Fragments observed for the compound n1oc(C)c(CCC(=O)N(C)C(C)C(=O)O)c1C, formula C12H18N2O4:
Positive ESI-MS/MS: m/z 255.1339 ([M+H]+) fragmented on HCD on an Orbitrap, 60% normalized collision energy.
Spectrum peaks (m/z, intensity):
**30-100%** 58.0652 68.0496
**5-30%** 43.0180 82.0653 110.0603
**0-5%** 42.0339 83.0493 104.0709
